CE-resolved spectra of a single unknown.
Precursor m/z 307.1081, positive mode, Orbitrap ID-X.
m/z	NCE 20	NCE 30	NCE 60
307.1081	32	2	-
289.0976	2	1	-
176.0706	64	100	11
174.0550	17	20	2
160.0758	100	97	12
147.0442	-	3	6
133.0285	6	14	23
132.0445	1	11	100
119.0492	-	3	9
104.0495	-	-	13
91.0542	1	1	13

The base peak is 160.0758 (C10H10NO+) when the collision energy is low and 132.0445 (C8H6NO+) when it is high.
adduct	[M+H-H2O]+
formula	C18H16N2O4
smiles	O=C1c2ccccc2C(O)N1CCN1C(=O)c2ccccc2C1O
